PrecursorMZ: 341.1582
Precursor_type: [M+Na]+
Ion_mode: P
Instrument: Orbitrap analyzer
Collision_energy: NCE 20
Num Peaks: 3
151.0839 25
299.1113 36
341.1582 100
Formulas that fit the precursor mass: C16H22N4O3 (-0.7 ppm), C9H22N10OS (-2.8 ppm), C11H22F4N4O2 (+3.4 ppm); 15 CHNOPSFCl formulas within 5 ppm
What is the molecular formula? C16H22N4O3
Which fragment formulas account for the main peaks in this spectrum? 299.1113 C13H16N4NaO3+, 151.0839 C6H12N2NaO+
Ring/double-bond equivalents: 8
Suggested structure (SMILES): CCOc1ccc(-c2noc(CN(CC(N)=O)C(C)C)n2)cc1
